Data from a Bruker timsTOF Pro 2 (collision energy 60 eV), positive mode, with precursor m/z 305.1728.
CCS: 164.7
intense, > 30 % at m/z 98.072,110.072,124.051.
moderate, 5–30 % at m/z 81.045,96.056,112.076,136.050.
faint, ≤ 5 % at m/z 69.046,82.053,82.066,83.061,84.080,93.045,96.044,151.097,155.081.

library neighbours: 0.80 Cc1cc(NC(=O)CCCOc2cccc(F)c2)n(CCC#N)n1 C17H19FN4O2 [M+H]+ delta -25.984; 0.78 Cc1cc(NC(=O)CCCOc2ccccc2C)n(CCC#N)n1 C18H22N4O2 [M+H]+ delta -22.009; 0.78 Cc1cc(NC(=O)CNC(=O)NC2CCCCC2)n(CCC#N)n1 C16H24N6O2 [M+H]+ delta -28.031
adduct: [M+H]+
neutral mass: 304.1648
candidate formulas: C14H20N6O2 (+2.5 ppm), C16H26F2OS (-5.7 ppm), C11H24N6O2S (-8.6 ppm), C16H29ClOS (+9.1 ppm); 23 CHNOPSFCl formulas within 10 ppm
formula: C14H20N6O2
smiles: Cc1cc(NC(=O)NCC2CC(=O)N(C)C2)nn1CCC#N
